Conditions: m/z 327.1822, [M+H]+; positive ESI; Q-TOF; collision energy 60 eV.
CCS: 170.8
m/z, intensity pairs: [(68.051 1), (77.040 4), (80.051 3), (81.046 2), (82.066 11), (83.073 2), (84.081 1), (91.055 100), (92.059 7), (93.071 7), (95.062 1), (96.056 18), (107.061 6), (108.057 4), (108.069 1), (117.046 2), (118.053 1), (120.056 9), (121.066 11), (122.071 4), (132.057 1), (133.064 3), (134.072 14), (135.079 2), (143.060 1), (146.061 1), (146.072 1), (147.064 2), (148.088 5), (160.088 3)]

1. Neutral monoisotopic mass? 326.1743
2. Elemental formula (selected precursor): C18H23N4O2+
3. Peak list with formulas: 134.072 C7H8N3+; 121.066 C8H9O+; 96.056 C4H6N3+; 91.055 C7H7+; 82.066 C5H8N+
4. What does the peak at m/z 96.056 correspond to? C4H6N3+
5. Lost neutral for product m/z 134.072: C11H15NO2
6. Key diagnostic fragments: 77.040 = phenyl
7. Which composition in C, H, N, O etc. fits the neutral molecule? C18H22N4O2
8. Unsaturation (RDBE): 10
9. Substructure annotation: amide; aniline nitrogen; benzene ring; piperidine
10. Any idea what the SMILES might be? Cc1ccccc1OCC(=O)N1CCC(Nc2cccnn2)CC1
